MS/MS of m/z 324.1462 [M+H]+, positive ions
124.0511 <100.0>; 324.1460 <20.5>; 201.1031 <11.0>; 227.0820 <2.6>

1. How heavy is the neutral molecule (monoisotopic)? 323.1382
2. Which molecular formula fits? C17H17N5O2
3. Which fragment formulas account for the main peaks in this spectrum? 201.1031 C12H13N2O+; 124.0511 C5H6N3O+
4. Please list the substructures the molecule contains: amide, benzene ring, pyridine, pyrazole
5. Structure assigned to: 5-amino-N,1-dimethyl-N-[4-(pyridin-2-yloxy)phenyl]-1H-pyrazole-4-carboxamide
6. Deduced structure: CN(C(=O)c1cnn(C)c1N)c1ccc(Oc2ccccn2)cc1
7. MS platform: Bruker timsTOF Pro 2
8. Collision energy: 20 eV
9. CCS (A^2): 177.2
